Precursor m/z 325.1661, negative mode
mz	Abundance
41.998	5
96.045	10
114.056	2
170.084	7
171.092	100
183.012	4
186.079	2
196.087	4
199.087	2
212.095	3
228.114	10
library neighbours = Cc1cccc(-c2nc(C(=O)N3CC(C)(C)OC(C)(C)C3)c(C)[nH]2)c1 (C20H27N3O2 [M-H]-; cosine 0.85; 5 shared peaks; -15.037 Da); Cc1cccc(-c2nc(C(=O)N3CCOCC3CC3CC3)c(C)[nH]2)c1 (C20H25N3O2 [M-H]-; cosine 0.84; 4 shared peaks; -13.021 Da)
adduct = [M-H]-
formula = C18H22N4O2
groups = amide, lactam, benzene ring, piperazine, imidazole
smiles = Cc1cccc(-c2nc(C(=O)N3CC(=O)N(C)C(C)C3)c(C)[nH]2)c1
instrument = Orbitrap ID-X
collision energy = NCE 60
